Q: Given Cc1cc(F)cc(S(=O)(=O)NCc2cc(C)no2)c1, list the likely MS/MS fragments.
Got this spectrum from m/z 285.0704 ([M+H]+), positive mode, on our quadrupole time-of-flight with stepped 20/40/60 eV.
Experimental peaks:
      m/z abundance annotation
-----------------------------
 285.0710        62 C12H14FN2O3S+
 244.0446         7
 202.0339         7 C8H9FNO2S+
 173.0075        36 C7H6FO2S+
 137.0519         3
 112.0638        10  C5H8N2O+
 111.0562        40
 109.0459       100    C7H6F+
  96.0456        38
  84.0456         3   C4H6NO+
  83.0619         4   C4H7N2+
  83.0305        26
CCS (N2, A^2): 167.9
